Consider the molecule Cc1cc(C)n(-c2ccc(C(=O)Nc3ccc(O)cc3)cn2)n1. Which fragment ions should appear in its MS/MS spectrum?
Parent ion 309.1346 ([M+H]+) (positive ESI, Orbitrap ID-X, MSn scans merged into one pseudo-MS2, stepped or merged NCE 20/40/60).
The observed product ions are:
81.0334 0.12
108.0441 0.13 (C6H6NO+)
130.0650 0.30
131.0602 0.16
131.0728 0.14
158.0599 0.10
173.0947 0.15 (C10H11N3+)
309.1346 1.00 (C17H17N4O2+)
